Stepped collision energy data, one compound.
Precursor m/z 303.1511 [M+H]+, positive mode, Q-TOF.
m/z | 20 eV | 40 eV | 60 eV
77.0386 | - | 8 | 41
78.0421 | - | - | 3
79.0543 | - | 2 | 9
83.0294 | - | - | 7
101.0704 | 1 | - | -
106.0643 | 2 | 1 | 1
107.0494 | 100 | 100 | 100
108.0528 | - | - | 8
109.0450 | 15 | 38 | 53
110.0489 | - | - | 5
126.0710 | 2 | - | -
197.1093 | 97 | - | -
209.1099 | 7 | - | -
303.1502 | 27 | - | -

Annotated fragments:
197.1093 C10H14FN2O+, 109.0450 C7H6F+, 107.0494 C7H7O+, 77.0386 C6H5+
Which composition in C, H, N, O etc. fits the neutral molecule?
C17H19FN2O2
Molecule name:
3-ethyl-1-[(4-fluorophenyl)methyl]-3-[(4-hydroxyphenyl)methyl]urea
Structure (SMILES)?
CCN(Cc1ccc(O)cc1)C(=O)NCc1ccc(F)cc1
